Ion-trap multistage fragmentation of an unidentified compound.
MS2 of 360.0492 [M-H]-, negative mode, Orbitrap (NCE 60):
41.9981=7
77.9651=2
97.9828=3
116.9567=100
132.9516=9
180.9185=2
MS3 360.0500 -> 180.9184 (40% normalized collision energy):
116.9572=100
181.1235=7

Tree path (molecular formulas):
C15H19ClNO3S2- -(C11H17NO)-> C4H2ClO2S2-
What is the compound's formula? C15H20ClNO3S2. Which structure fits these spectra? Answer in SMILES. O=C(NS(=O)(=O)c1sccc1Cl)C1CCC2CCCCC2C1.
